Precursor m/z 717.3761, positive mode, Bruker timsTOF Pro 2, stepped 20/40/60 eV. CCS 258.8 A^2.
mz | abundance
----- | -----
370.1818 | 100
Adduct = [2M+Na]+
Formula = C15H24F3N5O
Precursor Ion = C30H48F6N10NaO2+
